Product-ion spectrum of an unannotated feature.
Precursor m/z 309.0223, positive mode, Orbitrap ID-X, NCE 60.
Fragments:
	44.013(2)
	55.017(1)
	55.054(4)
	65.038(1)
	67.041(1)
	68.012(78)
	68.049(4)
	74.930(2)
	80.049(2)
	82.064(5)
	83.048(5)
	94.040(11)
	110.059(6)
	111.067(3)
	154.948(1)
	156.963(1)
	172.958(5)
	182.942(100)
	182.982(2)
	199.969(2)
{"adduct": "[M+H]+", "formula": "C13H13BrN2O2", "smiles": "O=C1C=C(NNC(=O)c2ccccc2Br)CCC1", "name": "2-bromo-N'-(3-oxo-1-cyclohexen-1-yl)benzohydrazide"}
